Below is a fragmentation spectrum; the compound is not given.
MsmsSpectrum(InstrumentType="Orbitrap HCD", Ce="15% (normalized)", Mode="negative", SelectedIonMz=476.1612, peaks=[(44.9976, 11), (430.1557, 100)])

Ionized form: [M+HCOO]-. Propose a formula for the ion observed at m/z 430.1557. C20H24N5O4S-. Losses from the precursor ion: CH2O2 (formic acid from the adduct) to 430.1557. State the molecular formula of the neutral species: C20H25N5O4S. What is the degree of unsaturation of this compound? 11. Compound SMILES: Cn1c(=O)c2c(SCC(=O)NCc3ccco3)nc(CC(C)(C)C)nc2n(C)c1=O.
